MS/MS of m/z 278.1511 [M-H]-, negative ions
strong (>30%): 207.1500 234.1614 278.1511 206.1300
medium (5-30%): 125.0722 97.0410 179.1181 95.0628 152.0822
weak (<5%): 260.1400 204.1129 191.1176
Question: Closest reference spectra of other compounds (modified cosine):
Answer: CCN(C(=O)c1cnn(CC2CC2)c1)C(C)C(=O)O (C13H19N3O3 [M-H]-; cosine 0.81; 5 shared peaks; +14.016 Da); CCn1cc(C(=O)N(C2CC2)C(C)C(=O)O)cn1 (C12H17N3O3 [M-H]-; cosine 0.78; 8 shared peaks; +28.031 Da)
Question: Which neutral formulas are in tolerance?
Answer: C14H21N3O3 (+0.3 ppm), C11H22FN3O4 (-3.8 ppm), C12H26NO4P (-5.6 ppm); 12 CHNOPSFCl formulas within 10 ppm
Question: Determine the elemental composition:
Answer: C14H21N3O3
Question: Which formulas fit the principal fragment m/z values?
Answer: 234.1614 C13H20N3O-; 206.1300 C11H16N3O-; 125.0722 C6H9N2O-; 97.0410 C4H5N2O-; 95.0628 C5H7N2-
Question: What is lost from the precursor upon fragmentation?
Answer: CO2 (carbon dioxide) to 234.1614
Question: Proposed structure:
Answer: CCn1cc(C(=O)N(CC(=O)O)C2CCCCC2)cn1
Question: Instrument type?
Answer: Bruker timsTOF Pro 2
Question: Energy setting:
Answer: stepped 20/40/60 eV
Question: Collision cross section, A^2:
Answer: 172.3
